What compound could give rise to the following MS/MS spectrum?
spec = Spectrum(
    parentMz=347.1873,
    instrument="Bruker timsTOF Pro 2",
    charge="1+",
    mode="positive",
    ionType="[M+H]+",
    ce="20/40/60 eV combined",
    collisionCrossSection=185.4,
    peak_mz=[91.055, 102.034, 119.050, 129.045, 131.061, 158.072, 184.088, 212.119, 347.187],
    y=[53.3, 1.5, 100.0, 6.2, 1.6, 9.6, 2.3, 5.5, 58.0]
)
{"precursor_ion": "C21H23N4O+", "formula": "C21H22N4O", "smiles": "Cc1ccccc1C(=O)NC1CCN(c2cnc3ccccc3n2)CC1"}
